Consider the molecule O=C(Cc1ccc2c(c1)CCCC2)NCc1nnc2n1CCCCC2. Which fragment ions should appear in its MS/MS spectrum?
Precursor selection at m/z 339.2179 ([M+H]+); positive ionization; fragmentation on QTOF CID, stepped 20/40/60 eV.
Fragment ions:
```
mz[96.056] = 4 [C4H6N3+]
mz[96.082] = 2
mz[117.071] = 4 [C9H9+]
mz[130.078] = 2 [C10H10+]
mz[138.103] = 17 [C7H12N3+]
mz[145.102] = 16 [C11H13+]
mz[150.103] = 41 [C8H12N3+]
mz[167.130] = 51 [C8H15N4+]
mz[339.220] = 100 [C20H27N4O+]
```
